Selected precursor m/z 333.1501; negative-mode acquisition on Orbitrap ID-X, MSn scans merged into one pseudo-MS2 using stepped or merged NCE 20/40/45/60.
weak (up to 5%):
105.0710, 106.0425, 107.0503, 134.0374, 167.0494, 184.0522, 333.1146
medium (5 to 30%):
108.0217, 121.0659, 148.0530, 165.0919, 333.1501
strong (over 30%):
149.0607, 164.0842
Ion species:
[M-H]-
What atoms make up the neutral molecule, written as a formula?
C22H22O3
Give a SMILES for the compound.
CC(C)(C)c1cc(OC(=O)Cc2cccc3ccccc23)ccc1O
